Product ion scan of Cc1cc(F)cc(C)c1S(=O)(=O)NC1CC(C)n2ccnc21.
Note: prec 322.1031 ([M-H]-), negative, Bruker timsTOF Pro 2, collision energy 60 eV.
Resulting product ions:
m/z & RelativeIntensity & Ion \\
92.026 & 999 & C4H2N3- \\
123.061 & 196 & C8H8F- \\
201.083 & 176 &  \\
78.973 & 129 & HNO2S- \\
77.965 & 128 & NO2S- \\
94.041 & 114 & C4H4N3- \\
148.056 & 93 &  \\
150.037 & 75 &  \\
79.981 & 67 & H2NO2S- \\
141.018 & 50 & C7H6FS- \\
212.020 & 47 & C9H7FNO2S- \\
169.012 & 45 & C8H6FOS- \\
67.031 & 40 &  \\
179.993 & 39 & C8H3FNOS- \\
103.055 & 38 & C8H7- \\
63.963 & 38 & O2S- \\
199.068 & 36 &  \\
138.072 & 26 &  \\
200.076 & 25 &  \\
132.056 & 25 &  \\
Ion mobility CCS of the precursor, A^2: 171.3
